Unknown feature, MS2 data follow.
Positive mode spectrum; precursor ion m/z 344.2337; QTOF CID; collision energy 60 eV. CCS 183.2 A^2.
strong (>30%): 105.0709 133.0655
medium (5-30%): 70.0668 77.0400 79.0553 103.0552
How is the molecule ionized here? [M+H]+
Which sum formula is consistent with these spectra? C20H29N3O2
Best-matching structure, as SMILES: Cc1cccc(C(=O)N2CCCC(CNC(=O)C3CCCN3)C2)c1C
